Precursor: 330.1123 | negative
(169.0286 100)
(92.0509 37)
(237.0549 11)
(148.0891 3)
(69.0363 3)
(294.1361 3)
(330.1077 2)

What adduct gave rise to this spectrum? [M-H]-. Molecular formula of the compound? C16H18ClN5O. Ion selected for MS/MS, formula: C16H17ClN5O-. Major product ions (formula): 237.0549 C10H10ClN4O-, 169.0286 C6H6ClN4-, 92.0509 C6H6N-. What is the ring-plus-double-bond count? 10. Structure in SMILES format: Nc1ncnc(N2CCCC(C(=O)Nc3ccccc3)C2)c1Cl. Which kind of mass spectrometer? Bruker timsTOF Pro 2. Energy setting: 40 eV. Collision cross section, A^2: 179.8.
